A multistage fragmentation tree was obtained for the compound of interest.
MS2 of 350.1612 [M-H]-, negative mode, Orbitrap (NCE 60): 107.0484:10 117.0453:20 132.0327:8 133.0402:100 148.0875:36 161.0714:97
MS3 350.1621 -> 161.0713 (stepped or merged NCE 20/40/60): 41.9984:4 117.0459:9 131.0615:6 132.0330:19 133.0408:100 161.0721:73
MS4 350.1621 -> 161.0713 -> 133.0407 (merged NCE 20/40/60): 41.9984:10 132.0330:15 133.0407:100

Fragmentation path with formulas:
C19H20N5O2- -(C10H11N3O)-> C9H9N2O- -(C2H4)-> C7H5N2O-
Q: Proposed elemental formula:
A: C19H21N5O2
Q: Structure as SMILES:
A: C(c1ncc(NC(=O)Cn2c(=O)n(CC)c3ccccc32)cn1)C1CC1
